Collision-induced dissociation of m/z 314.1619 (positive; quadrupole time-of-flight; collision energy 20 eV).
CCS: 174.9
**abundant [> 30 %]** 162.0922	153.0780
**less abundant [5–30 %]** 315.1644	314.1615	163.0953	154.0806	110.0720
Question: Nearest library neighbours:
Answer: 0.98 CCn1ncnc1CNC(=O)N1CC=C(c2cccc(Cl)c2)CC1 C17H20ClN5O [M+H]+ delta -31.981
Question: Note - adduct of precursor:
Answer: [M+H-CH3OH]+
Question: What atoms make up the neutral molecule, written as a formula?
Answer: C17H23N5O3
Question: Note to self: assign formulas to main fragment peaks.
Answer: 162.0922 C10H12NO+, 153.0780 C6H9N4O+, 110.0720 C5H8N3+
Question: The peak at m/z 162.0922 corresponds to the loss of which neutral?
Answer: C6H8N4O
Question: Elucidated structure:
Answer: COc1cc(OC)cc(N2CCC(N(C)Cc3cn(C)nn3)C2=O)c1
